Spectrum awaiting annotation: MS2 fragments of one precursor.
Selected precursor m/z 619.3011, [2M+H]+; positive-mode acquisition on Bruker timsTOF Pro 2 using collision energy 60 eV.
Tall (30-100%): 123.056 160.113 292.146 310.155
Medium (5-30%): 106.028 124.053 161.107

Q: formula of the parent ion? C36H39N6O4+
Fragment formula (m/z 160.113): C11H14N+
So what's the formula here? C18H19N3O2
Q: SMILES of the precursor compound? Cc1ccc(N2CCCC(NC(=O)c3ccncc3)C2=O)cc1
